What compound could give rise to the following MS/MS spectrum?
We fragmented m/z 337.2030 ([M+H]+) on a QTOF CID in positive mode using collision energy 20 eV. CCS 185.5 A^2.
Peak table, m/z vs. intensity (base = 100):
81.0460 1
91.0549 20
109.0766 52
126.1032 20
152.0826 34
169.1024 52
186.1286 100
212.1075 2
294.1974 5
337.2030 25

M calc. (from [M+H]+): 337.2030 - 1.0073 = 336.1957 Da
10 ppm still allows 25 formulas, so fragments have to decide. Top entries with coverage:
C17H25FN4O2 -1.3 ppm, 99%
C20H24N4O +2.1 ppm, 100%
C10H22F2N10O +3.3 ppm, 100%
Tied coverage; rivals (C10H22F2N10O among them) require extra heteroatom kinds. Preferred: C20H24N4O, +2.1 ppm, RDBE 11.
Major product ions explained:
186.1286 C13H16N+, loss of C7H9N3O
169.1024 C13H13+, loss of C7H12N4O
152.0826 C7H10N3O+, loss of C13H15N
126.1032 C6H12N3+, loss of C14H13NO
109.0766 C6H9N2+, loss of C14H16N2O
91.0549 C7H7+, loss of C13H18N4O
Note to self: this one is CCn1ccc(CNC(=O)N2C3C=C(c4ccccc4)CC2CC3)n1, C20H24N4O.
